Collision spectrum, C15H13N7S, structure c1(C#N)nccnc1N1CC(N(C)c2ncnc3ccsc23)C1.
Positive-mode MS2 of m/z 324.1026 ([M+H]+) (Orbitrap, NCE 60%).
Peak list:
30-100%: 151.032. 5-30%: 94.040 [C4H4N3+] 159.067 [C8H7N4+] 190.043 [C9H8N3S+] 192.059 [C9H10N3S+]. 0-5%: 42.034 [C2H4N+] 122.035 131.035 [C6H3N4+] 132.056 [C7H6N3+] 134.006 166.044 [C7H8N3S+].
